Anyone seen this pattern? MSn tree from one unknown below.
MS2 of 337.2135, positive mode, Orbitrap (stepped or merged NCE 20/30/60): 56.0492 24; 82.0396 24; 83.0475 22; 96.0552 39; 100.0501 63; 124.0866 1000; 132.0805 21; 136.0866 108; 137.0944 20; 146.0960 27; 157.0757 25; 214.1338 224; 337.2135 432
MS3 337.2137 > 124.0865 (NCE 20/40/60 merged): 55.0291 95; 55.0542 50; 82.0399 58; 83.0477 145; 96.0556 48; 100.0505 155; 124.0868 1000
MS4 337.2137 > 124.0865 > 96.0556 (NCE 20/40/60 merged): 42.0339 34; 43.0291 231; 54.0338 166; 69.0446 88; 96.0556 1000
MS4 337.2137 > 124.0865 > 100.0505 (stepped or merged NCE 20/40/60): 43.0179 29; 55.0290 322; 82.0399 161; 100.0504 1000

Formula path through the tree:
C19H25N6+ -(C13H15N3)-> C6H10N3+ -(C2H4)-> C4H6N3+
{"adduct": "[M+H]+", "formula": "C19H24N6", "name": "1-(2,5-dimethylphenyl)-5-methyl-N-({5H,6H,7H,8H-[1,2,4]triazolo[4,3-a]pyridin-3-yl}methyl)-1H-pyrazol-4-amine", "smiles": "Cc1ccc(C)c(-n2ncc(NCc3nnc4n3CCCC4)c2C)c1"}
